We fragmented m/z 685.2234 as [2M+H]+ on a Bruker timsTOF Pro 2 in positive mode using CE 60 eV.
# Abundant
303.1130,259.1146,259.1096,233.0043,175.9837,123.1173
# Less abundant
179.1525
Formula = C15H22N2O3S2
Smiles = CC(C)(C)C1=CCN(C(=O)CNS(=O)(=O)c2cccs2)CC1
